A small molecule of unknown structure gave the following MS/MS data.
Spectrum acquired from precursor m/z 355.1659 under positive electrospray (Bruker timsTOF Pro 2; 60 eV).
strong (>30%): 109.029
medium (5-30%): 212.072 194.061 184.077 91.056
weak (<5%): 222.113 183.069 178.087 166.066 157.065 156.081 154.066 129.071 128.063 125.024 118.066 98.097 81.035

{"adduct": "[M+H]+", "formula": "C20H22N2O4", "smiles": "CC(O)C1CCN(C(=O)c2occc2CN2C(=O)Cc3ccccc32)C1"}
